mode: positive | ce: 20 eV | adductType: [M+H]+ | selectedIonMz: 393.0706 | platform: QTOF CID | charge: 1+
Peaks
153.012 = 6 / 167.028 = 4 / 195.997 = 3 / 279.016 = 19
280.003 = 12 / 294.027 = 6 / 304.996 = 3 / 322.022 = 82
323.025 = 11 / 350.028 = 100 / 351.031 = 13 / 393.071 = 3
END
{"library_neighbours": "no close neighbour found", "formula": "C16H14ClFN6OS", "fragments": "350.028 C14H10ClFN5OS+; 167.028 C7H7N2OS+; 153.012 C6H5N2OS+", "smiles": "CN1CCc2nc(NC(=O)c3cn(-c4cccc(Cl)c4F)nn3)sc2C1"}
